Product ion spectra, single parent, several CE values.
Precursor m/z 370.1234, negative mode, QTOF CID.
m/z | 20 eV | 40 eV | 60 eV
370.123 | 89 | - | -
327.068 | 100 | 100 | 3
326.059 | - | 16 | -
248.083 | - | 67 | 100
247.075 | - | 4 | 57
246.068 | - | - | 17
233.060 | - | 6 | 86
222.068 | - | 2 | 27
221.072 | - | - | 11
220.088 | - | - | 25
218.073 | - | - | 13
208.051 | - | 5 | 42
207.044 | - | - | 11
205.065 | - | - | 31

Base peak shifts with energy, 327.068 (C16H13N3O3S-) first, then 248.083 (C15H10N3O-) at the top of the ramp.
Question: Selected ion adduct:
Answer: [M-H]-
Question: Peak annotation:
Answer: 327.068 C16H13N3O3S-; 326.059 C16H12N3O3S-; 248.083 C15H10N3O-; 246.068 C15H8N3O-; 220.088 C14H10N3-; 218.073 C14H8N3-
Question: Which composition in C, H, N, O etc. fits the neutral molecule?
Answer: C19H21N3O3S
Question: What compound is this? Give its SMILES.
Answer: Cc1cc(Nc2ncnc3ccc(S(C)(=O)=O)cc23)ccc1OC(C)C
